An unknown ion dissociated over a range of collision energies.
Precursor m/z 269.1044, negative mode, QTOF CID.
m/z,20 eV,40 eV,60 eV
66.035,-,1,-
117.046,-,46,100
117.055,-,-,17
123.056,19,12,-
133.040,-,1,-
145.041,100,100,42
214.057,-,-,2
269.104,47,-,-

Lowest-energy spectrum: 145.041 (C8H5N2O-) on top. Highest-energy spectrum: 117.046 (C7H5N2-) on top.
What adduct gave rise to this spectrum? [M-H]-
Which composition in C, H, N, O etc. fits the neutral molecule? C14H14N4O2
Best-matching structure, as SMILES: Cn1ccc(C(=O)NCc2ccc3[nH]c(=O)[nH]c3c2)c1
